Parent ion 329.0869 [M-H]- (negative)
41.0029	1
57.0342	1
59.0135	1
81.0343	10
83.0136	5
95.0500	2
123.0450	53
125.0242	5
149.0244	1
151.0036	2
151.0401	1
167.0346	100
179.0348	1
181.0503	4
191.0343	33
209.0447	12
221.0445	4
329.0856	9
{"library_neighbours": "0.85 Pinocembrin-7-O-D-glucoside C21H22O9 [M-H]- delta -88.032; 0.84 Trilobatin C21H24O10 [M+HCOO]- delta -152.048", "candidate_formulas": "C15H19FO5S (+1.4 ppm), C15H17ClF2N2O2 (-1.5 ppm), C14H18O9 (-2.7 ppm), C10H14F4N4O4 (-2.9 ppm); 39 CHNOPSFCl formulas within 5 ppm", "formula": "C14H18O9", "fragments": "191.0343 C10H7O4-; 167.0346 C8H7O4-; 123.0450 C7H7O2-", "np_class": "Polyketides / Phloroglucinols / Acyl phloroglucinols", "name": "Phloracetophenone 4'-O-glucoside", "smiles": "CC(=O)c1c(O)cc(OC2OC(CO)C(O)C(O)C2O)cc1O", "reported_from": "Rhododendron ferrugineum, Bursera simaruba", "instrument": "Orbitrap ID-X", "collision_energy": "NCE 20/30/60 merged"}
